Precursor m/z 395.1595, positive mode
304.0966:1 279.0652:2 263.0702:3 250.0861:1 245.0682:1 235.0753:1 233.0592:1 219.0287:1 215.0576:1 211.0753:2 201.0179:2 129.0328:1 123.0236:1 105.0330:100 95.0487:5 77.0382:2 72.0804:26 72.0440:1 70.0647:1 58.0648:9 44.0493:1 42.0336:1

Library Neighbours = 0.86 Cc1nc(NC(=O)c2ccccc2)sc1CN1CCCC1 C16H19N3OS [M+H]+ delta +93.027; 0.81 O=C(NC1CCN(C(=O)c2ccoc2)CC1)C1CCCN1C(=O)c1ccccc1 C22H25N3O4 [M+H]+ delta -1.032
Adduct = [M+H]+
Neutral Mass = 394.1529
Formula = C22H22N2O5
Fragments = 105.0330 C7H5O+; 95.0487 C6H7O+; 72.0804 C4H10N+; 58.0648 C3H8N+
Rdbe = 13
Smiles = CN(C)CCN1C(=O)C(=O)C(=C(O)c2ccccc2)C1c1ccc2c(c1)OCO2
Instrument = Orbitrap ID-X
Collision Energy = 60% (normalized)
